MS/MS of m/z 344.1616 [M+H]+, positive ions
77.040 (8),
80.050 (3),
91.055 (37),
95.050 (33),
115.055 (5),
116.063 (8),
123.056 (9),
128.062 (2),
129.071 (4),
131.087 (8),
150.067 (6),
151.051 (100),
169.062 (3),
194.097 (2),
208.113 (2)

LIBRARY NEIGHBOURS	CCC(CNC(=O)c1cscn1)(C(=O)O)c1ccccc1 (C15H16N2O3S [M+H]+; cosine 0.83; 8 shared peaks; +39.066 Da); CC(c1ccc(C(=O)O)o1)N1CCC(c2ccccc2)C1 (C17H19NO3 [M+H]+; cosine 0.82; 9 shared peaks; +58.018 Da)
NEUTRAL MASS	343.1532
FORMULA	C18H21N3O4
SMILES	CCC(CNC(=O)c1c(C)c(C)n[nH]c1=O)(C(=O)O)c1ccccc1
INSTRUMENT	Bruker timsTOF Pro 2
COLLISION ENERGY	60 eV
CCS	175.9
